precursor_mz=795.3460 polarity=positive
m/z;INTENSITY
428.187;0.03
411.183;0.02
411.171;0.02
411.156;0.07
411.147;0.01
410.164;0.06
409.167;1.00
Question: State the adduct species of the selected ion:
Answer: [2M+Na]+
Question: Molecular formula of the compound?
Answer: C20H26N4O2S
Question: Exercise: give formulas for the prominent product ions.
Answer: 409.167 C20H26N4NaO2S+
Question: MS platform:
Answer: Bruker timsTOF Pro 2
Question: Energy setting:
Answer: 20/40/60 eV combined
Question: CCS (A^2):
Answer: 275.3
